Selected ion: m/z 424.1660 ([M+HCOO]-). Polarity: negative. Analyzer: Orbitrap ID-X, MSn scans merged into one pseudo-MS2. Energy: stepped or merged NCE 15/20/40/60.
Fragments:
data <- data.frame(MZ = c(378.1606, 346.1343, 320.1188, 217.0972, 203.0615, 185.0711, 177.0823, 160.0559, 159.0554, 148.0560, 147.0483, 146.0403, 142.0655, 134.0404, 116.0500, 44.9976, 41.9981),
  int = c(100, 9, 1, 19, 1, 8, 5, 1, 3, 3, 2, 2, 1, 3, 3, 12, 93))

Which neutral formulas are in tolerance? C12H26ClN9OS (+2.2 ppm), C12H28F3N5OS2 (-2.5 ppm), C11H28Cl2FN7O2 (+3.3 ppm), C12H20F3N9O2 (-3.7 ppm), C22H22FN3O2 (-4.8 ppm); 37 CHNOPSFCl formulas within 5 ppm
What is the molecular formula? C22H22FN3O2
Interpreted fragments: 378.1606 C22H21FN3O2-, 346.1343 C21H17FN3O-, 217.0972 C12H13N2O2-, 185.0711 C11H9N2O-, 41.9981 CNO-
Structural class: Indolecarboxylic acids and derivatives
What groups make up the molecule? amide, methoxy, benzene ring, indole, aryl fluoride
Annotated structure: COCCn1cc(C(=O)NCCc2c[nH]c3ccc(F)cc23)c2ccccc21
